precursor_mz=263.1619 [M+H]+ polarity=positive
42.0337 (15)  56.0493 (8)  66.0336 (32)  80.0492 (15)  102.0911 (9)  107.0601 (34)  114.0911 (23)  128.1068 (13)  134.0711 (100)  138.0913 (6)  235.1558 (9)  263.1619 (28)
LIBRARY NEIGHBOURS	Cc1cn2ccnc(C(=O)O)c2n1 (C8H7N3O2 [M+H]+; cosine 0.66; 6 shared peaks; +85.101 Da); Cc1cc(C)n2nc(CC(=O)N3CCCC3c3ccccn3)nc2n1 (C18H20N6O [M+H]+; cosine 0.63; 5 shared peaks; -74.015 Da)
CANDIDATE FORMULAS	C14H21F3O (+0.7 ppm), C12H18N6O (+1.6 ppm), C12H26N2S2 (+3.4 ppm); 5 CHNOPSFCl formulas within 5 ppm
FORMULA	C12H18N6O
FRAGMENTS	134.0711 C7H8N3+, 114.0911 C6H12NO+, 66.0336 C4H4N+
RDBE	7
SMILES	CC1COCCN1Cc1cn(-c2cnn(C)c2)nn1
INSTRUMENT	Orbitrap ID-X
COLLISION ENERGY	NCE 20/30/60 merged
